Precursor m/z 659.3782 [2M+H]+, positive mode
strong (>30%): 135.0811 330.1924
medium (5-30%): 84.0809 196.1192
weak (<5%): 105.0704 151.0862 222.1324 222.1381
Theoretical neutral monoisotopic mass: 329.1852. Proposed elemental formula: C17H23N5O2. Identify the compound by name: N-[1-(2-methoxyphenyl)ethyl]-1-(piperidin-4-yl)-1H-1,2,3-triazole-4-carboxamide. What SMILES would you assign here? COc1ccccc1C(C)NC(=O)c1cn(C2CCNCC2)nn1. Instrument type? Bruker timsTOF Pro 2. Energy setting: stepped 20/40/60 eV. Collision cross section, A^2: 267.3.
